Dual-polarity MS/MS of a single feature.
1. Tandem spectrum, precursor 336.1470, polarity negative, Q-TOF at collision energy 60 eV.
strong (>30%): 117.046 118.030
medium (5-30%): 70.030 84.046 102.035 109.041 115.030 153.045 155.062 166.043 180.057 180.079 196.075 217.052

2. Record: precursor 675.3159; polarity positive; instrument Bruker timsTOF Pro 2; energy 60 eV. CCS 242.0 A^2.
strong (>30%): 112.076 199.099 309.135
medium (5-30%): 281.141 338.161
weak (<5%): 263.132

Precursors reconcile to 337.1543 from 336.1470 as [M-H]-; 337.1543 from 675.3159 as [2M+H]+.
{"formula": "C18H19N5O2", "fragments": "from the [M-H]- precursor, 217.052 C13H5N4-, 180.057 C11H6N3-, 166.043 C10H4N3-, 155.062 C10H7N2-, 84.046 C4H6NO-", "smiles": "C1CC(C)(C(=O)Nc2cc(C)n(-c3cccc(C#N)c3)n2)CNC1=O"}
